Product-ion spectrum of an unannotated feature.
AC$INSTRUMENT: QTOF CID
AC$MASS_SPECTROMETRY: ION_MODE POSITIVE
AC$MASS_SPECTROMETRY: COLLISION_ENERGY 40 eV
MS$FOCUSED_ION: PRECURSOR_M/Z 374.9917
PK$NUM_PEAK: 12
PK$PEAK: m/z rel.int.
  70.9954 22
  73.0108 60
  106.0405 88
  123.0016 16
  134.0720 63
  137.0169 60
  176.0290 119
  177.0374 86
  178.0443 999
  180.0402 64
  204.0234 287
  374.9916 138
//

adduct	[M+H]+
neutral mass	373.9837
precursor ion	C15H12BrN4OS+
fragments	204.0234 C9H6N3OS+; 178.0443 C8H8N3S+; 176.0290 C8H6N3S+
formula	C15H11BrN4OS
groups	amide; benzene ring; thiazole; pyrimidine; aryl bromide
smiles	Cc1nc(-c2ncccn2)sc1C(=O)Nc1ccc(Br)cc1
